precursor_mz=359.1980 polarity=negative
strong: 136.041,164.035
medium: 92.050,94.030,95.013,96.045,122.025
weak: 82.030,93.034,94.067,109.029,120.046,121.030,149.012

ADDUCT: [M-H]-
CANDIDATE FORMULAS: C20H28N2O4 (+1.0 ppm), C23H27F3 (-3.4 ppm), C18H25FN6O (-5.9 ppm); 40 CHNOPSFCl formulas within 10 ppm
FORMULA: C20H28N2O4
FRAGMENTS: 164.035 C8H6NO3-, 136.041 C7H6NO2-, 122.025 C6H4NO2-
SMILES: Cc1cc(O)cc(=O)n1CC(=O)N1CC(C)(C)OC2(CC3CCC2C3)C1
INSTRUMENT: Bruker timsTOF Pro 2
COLLISION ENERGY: 60 eV
CCS: 186.6
